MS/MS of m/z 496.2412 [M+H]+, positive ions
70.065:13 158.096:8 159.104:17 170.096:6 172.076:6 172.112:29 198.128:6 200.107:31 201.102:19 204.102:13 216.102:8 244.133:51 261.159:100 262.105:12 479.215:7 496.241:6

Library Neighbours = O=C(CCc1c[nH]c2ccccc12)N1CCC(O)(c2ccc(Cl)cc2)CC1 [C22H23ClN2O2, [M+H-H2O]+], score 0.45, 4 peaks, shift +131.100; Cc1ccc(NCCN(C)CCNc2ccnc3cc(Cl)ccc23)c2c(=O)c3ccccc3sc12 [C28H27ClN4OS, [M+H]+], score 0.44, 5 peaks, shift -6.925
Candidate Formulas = C18H40F2N3O6PS (-0.9 ppm), C25H32F3N3O4 (-1.1 ppm), C18H38ClN9OS2 (+2.0 ppm), C24H37ClF3NO4 (-4.8 ppm); 114 CHNOPSFCl formulas within 5 ppm
Formula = C25H32F3N3O4
Precursor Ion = C25H33F3N3O4+
Fragments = 261.159 C15H21N2O2+; 244.133 C15H18NO2+; 200.107 C13H14NO+
Class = Indoles and derivatives / Indolecarboxylic acids and derivatives
Smiles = CC(Cc1cc2c(c(C(N)=O)c1)N(CCCO)CC2)NCCOc1ccccc1OCC(F)(F)F
Name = Silodosin
Instrument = Orbitrap ID-X, MSn scans merged into one pseudo-MS2
Collision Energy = NCE 20/30/40/60 merged
